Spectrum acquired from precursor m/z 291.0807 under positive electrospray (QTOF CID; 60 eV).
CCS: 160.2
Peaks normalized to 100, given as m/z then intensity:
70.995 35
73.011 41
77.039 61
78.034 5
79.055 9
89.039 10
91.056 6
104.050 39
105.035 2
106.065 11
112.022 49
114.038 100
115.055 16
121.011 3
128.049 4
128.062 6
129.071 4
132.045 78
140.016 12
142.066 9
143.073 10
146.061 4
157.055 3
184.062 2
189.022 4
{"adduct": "[M+H]+", "formula": "C14H14N2O3S", "groups": "carboxylic acid; amide; benzene ring; thiazole", "smiles": "C(C(=O)O)c1cccc(NC(=O)c2sc(C)nc2C)c1"}
